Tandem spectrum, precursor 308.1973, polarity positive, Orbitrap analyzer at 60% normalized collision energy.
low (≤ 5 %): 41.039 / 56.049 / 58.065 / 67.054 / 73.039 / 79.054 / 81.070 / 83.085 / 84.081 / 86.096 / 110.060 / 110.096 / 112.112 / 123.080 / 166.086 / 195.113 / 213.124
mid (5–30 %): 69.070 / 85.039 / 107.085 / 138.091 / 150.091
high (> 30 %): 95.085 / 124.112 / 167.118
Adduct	[M+H]+
Formula	C16H25N3O3
Fragments	167.118 C9H15N2O+, 150.091 C9H12NO+, 138.091 C8H12NO+, 124.112 C8H14N+, 107.085 C8H11+, 95.085 C7H11+, 85.039 C3H5N2O+, 69.070 C5H9+
Diagnostic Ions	86.096 = leucine/isoleucine immonium
Class	Carboxylic acids and derivatives / Amino acids, peptides, and analogues
Smiles	CC1CCCCC12NC(=O)N(CC(=O)NC1CCCC1)C2=O
